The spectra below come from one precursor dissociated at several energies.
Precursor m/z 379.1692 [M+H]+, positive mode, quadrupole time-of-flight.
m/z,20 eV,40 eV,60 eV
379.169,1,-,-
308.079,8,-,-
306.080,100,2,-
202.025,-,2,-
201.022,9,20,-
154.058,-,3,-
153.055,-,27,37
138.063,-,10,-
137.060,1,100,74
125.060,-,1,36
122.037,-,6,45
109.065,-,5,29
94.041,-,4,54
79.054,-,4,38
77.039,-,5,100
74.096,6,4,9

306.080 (C15H16NO4S+) rules the low-energy spectrum, and 77.039 (C6H5+) rules the high-energy one.
Question: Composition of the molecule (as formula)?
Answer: C19H26N2O4S
Question: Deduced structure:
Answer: N(CC)(CC)Cc1ccc(NS(=O)(=O)c2ccc(OC)c(OC)c2)cc1
